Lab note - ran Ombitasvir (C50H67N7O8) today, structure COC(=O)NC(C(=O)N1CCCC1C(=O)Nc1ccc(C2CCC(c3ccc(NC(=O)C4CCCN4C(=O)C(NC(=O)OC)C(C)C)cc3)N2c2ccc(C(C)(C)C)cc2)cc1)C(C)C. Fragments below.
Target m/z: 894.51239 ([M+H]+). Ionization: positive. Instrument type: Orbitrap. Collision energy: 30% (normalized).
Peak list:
mzs = [70.06474, 130.08581, 255.13341]
intensities = [100, 6, 5]
label = ["C4H8N+", "C6H12NO2+", "C12H19N2O4+"]
